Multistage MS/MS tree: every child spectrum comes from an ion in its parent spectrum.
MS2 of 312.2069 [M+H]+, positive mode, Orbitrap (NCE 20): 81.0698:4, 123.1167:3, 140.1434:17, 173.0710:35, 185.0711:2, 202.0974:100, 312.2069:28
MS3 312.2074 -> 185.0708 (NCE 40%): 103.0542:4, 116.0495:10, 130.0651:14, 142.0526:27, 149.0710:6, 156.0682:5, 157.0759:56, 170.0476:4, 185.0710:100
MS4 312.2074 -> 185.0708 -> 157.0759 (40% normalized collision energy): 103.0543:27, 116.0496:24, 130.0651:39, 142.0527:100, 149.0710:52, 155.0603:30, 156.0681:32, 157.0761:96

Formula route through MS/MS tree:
C19H26N3O+ -(C8H17N)-> C11H9N2O+ -(CO)-> C10H9N2+
FORMULA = C19H25N3O
SMILES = Cn1ccc2ccc(NC(=O)N3CC4CCCCCCC43)cc21
